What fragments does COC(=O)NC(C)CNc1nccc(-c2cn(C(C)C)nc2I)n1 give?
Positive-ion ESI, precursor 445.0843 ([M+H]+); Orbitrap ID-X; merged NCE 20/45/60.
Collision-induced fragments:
INTENSE (> 30 %): 328.0053 [C10H11IN5+]	445.0841 [C15H22IN6O2+]	186.0773	116.0702 [C5H10NO2+]	136.0754. MODERATE (5–30 %): 200.0928 [C10H10N5+]	370.0522 [C13H17IN5+]	371.0109 [C11H12IN6O+]	137.0787	72.0805 [C4H10N+]	287.9742 [C7H7IN5+]	174.0900	413.0580 [C14H18IN6O+]	330.0208 [C10H13IN5+]	201.1009 [C10H11N5+]	228.1243	160.0618	293.0360	57.0572 [C3H7N+]	236.9736.
